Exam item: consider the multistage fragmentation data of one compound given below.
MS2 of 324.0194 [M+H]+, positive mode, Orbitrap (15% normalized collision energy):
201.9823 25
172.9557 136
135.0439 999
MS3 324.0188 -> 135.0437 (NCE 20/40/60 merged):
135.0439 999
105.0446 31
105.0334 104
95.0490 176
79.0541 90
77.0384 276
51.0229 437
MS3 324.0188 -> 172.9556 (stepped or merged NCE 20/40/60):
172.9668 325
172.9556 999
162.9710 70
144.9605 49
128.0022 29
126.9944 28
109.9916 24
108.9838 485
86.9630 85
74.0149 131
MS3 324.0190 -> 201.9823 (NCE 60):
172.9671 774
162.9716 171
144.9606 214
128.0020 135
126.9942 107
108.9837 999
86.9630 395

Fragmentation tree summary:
C15H12Cl2NO3+ -(C7H5Cl2NO)-> C8H7O2+
C15H12Cl2NO3+ -(C8H9NO2)-> C7H3Cl2O+
C15H12Cl2NO3+ -(C7H6O2)-> C8H6Cl2NO+
MolecularFormula: C15H11Cl2NO3. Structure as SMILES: O=C(NCc1ccc2c(c1)OCO2)c1c(Cl)cccc1Cl. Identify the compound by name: Alda-1.
